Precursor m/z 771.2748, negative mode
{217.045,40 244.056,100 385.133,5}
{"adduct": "[2M-H]-", "formula": "C19H22N4O3S", "fragments": "244.056 C12H10N3OS-; 217.045 C11H9N2OS-", "groups": "lactam; urea; benzene ring; thiazole", "smiles": "CCC1(CNC(=O)Nc2nc(-c3ccc4c(c3)CCC(=O)N4)cs2)COC1", "instrument": "Bruker timsTOF Pro 2", "collision_energy": "60 eV", "ccs": "284.4"}
